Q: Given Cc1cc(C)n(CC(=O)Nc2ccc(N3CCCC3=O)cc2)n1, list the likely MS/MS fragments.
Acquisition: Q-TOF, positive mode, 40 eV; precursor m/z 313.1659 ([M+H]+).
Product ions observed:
strong (>30%): 109.077 [C6H9N2+]
medium (5-30%): 68.050 [C4H6N+] 79.054 [C6H7+] 97.077 [C5H9N2+] 189.102 [C11H13N2O+]
weak (<5%): 161.073 [C9H9N2O+]
CCS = 186.1
